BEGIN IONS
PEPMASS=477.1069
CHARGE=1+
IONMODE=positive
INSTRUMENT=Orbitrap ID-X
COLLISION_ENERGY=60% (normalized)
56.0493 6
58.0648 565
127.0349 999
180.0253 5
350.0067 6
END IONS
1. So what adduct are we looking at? [M+H]+
2. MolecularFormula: C18H22F2N4O5S2
3. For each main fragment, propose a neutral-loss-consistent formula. 58.0648 C3H8N+
4. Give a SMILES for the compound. CC(Oc1cc(NS(=O)(=O)N2CCC2)nc(SCc2cccc(F)c2F)n1)C(O)CO
